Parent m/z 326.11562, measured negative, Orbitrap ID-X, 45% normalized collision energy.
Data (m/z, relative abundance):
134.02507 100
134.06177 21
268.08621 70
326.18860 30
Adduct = [M-H]-
Formula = C17H17N3O4
Fragments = 268.08621 C15H12N2O3-, 134.06177 C8H8NO-, 134.02507 C7H4NO2-
Rdbe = 11
Groups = amide, benzene ring, pyridine
Smiles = NC(=O)COc1ccc(NC(=O)c2cc(C3CC3)[nH]c(=O)c2)cc1
